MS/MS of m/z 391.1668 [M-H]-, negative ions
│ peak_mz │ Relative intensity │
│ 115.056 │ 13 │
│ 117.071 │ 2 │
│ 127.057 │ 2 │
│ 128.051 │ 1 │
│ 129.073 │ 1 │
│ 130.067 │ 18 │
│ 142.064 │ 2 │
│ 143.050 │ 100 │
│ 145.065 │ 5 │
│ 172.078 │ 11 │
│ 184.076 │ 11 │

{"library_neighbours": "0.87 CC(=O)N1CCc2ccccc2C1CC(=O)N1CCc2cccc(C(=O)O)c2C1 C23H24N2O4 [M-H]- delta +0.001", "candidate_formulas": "C23H24N2O4 (+1.2 ppm), C18H25ClN6O2 (+3.4 ppm), C20H34ClFS2 (-8.6 ppm), C13H28N8O2S2 (-9.1 ppm), C19H28N4OS2 (+9.2 ppm); 110 CHNOPSFCl formulas within 10 ppm", "formula": "C23H24N2O4", "fragments": "184.076 C12H10NO-; 172.078 C11H10NO-; 143.050 C10H7O-; 130.067 C9H8N-; 115.056 C9H7-", "groups": "carboxylic acid, amide, benzene ring", "smiles": "CC(=O)N1CCc2ccccc2C1CC(=O)N1CCc2c(cccc2C(=O)O)C1", "instrument": "Bruker timsTOF Pro 2", "collision_energy": "60 eV", "ccs": "195.7"}
